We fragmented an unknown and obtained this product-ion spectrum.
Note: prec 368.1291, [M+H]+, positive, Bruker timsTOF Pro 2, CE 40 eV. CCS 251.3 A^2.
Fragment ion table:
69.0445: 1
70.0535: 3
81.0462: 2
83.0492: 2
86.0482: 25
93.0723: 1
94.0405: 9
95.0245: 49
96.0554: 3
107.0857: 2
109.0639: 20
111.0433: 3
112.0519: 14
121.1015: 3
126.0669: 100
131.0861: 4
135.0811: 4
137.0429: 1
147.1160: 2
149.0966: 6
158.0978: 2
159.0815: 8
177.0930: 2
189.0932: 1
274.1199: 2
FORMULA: C16H21N3O5S
SMILES: COc1nn(C)cc1NS(=O)(=O)c1c(C)cc(C)c(CC(=O)O)c1C
